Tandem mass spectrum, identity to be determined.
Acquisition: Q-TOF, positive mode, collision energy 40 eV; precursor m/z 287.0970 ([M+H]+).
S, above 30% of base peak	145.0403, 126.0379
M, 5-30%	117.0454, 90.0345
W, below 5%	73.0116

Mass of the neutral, [M+H]+ basis: 287.0970 - 1.0073 = 286.0897 Da
formula_candidates=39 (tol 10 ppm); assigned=C14H14N4OS; error=+3.1 ppm; rdbe=10
Formulas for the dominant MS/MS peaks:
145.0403 C8H5N2O+, loss of C6H10N2S
126.0379 C6H8NS+, loss of C8H7N3O
117.0454 C7H5N2+, loss of C7H10N2OS
Fragment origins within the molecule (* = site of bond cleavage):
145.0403 *C(=O)c1cccc2cn[nH]c12
126.0379 *C(C)c1nc(C)cs1
117.0454 *c1cccc2cn[nH]c12
Note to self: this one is Cc1csc(C(C)NC(=O)c2cccc3cn[nH]c23)n1, C14H14N4OS.
